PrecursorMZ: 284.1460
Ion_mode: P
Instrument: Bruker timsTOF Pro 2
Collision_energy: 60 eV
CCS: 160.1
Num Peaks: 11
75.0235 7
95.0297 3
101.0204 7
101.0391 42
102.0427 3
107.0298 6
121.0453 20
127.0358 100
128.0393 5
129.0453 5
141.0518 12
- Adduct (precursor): [M+H]+
- Which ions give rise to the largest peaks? 127.0358 C7H5F2+, 121.0453 C8H6F+, 101.0391 C8H5+
- Assign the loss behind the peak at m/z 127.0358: C8H15NO2
- What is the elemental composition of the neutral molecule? C15H19F2NO2
- Functional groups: amide, benzene ring, aryl fluoride
- Structure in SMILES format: CC(NC(=O)CCc1ccc(F)cc1F)C1CCOC1
